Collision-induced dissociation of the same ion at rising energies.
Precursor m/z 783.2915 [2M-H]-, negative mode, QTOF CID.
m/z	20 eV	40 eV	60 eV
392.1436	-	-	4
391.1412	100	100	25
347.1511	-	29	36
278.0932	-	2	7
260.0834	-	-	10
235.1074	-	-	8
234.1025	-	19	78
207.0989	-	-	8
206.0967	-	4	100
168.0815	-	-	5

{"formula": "C21H20N4O4", "smiles": "Cc1c(C(=O)N2CCOCC2C(=O)O)nnn1-c1ccc(-c2ccccc2)cc1"}
